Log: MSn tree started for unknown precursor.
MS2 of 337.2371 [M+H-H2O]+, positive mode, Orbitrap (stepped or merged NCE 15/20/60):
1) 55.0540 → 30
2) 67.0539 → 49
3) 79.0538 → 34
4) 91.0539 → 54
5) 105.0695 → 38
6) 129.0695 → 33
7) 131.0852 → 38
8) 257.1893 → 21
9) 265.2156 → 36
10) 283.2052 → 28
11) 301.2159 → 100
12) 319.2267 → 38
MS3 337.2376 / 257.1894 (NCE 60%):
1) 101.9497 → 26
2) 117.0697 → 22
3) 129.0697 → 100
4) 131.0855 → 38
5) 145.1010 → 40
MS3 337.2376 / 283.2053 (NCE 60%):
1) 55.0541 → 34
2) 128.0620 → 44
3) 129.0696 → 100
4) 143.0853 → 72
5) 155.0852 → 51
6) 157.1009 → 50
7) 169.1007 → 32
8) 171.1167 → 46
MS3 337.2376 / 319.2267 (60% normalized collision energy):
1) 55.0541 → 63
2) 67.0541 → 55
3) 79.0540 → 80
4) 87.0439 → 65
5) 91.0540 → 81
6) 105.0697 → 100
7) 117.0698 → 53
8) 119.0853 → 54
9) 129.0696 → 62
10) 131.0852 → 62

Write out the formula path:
C20H33O4+, minus C2H8O3 gives C18H25O+
C20H33O4+, minus H6O3 gives C20H27O+
C20H33O4+, minus H2O gives C20H31O3+
Question: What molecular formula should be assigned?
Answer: C20H34O5
Question: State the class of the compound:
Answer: Eicosanoids
Question: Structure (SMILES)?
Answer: CCCCCC(O)C=CC1C(O)CC(O)C1CC=CCCCC(=O)O
Question: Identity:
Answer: (Z)-7-[(1R,3R,5S)-3,5-dihydroxy-2-[(E,3S)-3-hydroxyoct-1-enyl]cyclopentyl]hept-5-enoic acid
